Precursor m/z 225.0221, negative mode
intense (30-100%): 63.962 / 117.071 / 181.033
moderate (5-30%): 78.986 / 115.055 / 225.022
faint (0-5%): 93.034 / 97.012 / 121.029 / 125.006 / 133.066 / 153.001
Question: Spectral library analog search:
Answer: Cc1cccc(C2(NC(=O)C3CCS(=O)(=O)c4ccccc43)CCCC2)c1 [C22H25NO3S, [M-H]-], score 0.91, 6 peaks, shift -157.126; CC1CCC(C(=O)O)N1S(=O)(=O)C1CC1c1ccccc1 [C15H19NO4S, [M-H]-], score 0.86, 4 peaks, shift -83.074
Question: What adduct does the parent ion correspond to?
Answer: [M-H]-
Question: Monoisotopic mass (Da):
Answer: 226.0300
Question: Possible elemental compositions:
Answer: C5H11ClN4O2S (+1.1 ppm), C11H3FN4O (+1.3 ppm), C7H8F2O6 (+2.1 ppm), C10H10O4S (-2.7 ppm), C11H11FS2 (+3.3 ppm); 8 CHNOPSFCl formulas within 5 ppm
Question: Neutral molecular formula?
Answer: C10H10O4S
Question: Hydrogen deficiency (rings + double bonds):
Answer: 6
Question: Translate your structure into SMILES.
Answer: O=C(O)c1ccc2c(c1)CCCS2(=O)=O
Question: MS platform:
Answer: Orbitrap ID-X, MSn scans merged into one pseudo-MS2
Question: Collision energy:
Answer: NCE 20/30/40/60 merged
